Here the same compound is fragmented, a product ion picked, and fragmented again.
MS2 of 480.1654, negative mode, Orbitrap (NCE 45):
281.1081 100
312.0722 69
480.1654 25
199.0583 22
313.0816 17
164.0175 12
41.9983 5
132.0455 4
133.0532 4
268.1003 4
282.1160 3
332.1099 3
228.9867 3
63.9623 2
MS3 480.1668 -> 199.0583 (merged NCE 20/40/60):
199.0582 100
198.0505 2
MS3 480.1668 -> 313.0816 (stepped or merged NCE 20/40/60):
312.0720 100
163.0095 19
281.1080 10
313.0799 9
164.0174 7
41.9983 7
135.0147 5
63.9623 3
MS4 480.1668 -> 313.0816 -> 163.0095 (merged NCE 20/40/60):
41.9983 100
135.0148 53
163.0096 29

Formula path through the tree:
C27H30NO3S2- -(C14H19NO3S)-> C13H11S-
C27H30NO3S2- -(C13H11)-> C14H19NO3S2- -(C6H14O2S)-> C8H5NOS-
{"adduct": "[M-H]-", "formula": "C27H31NO3S2", "smiles": "CCCCCCS(=O)(=O)NC(=O)c1ccc(CSCc2ccc(-c3ccccc3)cc2)cc1"}
